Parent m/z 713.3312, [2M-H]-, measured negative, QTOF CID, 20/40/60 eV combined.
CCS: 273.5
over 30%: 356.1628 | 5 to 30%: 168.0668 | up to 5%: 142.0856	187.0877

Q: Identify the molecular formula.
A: C19H23N3O4
Q: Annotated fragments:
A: 356.1628 C19H22N3O4-; 168.0668 C8H10NO3-
Q: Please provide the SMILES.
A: N#Cc1cccc(C2CN(C(=O)NC3CCC(C(=O)O)CC3)CCO2)c1
